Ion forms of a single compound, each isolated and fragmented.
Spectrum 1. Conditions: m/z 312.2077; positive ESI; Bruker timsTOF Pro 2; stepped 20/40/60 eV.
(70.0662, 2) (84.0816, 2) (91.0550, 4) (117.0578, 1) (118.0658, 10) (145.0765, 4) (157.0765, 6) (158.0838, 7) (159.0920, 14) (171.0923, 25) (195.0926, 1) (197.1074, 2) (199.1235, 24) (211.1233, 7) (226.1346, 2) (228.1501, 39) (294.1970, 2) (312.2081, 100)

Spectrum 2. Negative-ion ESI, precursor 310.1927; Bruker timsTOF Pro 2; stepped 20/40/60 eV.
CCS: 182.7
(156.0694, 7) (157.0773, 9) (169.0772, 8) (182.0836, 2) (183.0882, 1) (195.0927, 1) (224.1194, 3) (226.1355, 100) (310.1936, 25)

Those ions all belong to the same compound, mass 311.2004 from 312.2077 as [M+H]+, 311.2000 from 310.1927 as [M-H]-.
Formula: C19H25N3O
Fragments: from the [M-H]- precursor, 226.1355 C14H16N3-; 169.0772 C11H9N2-; 157.0773 C10H9N2-; 156.0694 C10H8N2-
Name: 3-methyl-1-[3-(4-phenyl-1H-imidazol-2-yl)piperidin-1-yl]butan-1-one
Smiles: CC(C)CC(=O)N1CCCC(c2nc(-c3ccccc3)c[nH]2)C1
